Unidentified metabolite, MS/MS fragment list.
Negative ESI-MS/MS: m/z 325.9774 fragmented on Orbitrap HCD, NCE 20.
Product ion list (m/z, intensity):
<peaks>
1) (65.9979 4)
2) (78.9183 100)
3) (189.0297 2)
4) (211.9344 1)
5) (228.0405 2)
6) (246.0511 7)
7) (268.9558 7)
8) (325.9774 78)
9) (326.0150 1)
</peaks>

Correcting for [M-H]-, the parent compound comes out at 325.9774 + 1.0073 = 326.9847 Da.
Allowing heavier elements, C11H10BrN3O4 fits at -2.4 ppm (RDBE 8).
Explained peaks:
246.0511 C11H8N3O4-, loss of hydrogen bromide (BrH)
78.9183 Br-, loss of C11H9N3O4; bromide
Structure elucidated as Cn1c(NC(=O)c2ccc(Br)o2)cc(=O)n(C)c1=O; its formula is C11H10BrN3O4.
